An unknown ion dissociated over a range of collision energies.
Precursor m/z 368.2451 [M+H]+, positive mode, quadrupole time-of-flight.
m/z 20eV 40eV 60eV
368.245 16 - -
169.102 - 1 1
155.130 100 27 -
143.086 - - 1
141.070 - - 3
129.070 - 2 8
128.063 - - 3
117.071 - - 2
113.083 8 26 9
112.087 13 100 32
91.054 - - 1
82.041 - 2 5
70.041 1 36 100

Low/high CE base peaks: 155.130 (C7H15N4+) / 70.041 (C2H4N3+).
Q: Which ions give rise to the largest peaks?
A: 155.130 C7H15N4+, 113.083 C4H9N4+, 112.087 C5H10N3+, 70.041 C2H4N3+
Q: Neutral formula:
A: C21H29N5O
Q: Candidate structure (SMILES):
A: CC(C)n1cnnc1CN(C)C(=O)NC1C2CCC1Cc1ccccc1C2
